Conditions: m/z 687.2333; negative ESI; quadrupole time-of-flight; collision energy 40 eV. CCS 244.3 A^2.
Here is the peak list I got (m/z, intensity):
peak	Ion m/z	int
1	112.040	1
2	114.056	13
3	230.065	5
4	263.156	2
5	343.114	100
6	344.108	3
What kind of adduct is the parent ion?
[2M-H]-
Exact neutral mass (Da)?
344.1206
Chemical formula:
C15H21FN2O4S
Molecular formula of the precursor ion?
C30H41F2N4O8S2-
SMILES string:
C(c1ccc(F)cc1)C(CC)NS(=O)(=O)N1CCCC1C(=O)O
What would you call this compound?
1-{[1-(4-fluorophenyl)butan-2-yl]sulfamoyl}pyrrolidine-2-carboxylic acid
